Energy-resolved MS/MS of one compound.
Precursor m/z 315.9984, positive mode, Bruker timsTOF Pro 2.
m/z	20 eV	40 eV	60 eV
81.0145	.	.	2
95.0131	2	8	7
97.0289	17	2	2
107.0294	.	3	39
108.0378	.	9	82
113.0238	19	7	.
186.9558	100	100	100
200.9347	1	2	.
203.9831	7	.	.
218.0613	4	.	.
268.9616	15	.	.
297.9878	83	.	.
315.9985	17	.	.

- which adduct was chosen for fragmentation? [M+H]+
- Fragment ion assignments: 297.9878 C12H10BrFNO2+; 268.9616 C11H7BrFO2+; 186.9558 C7H5BrF+; 113.0238 C5H5O3+; 108.0378 C7H5F+; 107.0294 C7H4F+; 97.0289 C5H5O2+
- Which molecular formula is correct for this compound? C12H11BrFNO3
- Canonical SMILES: O=C(O)C1(C(=O)NCc2cc(F)ccc2Br)CC1
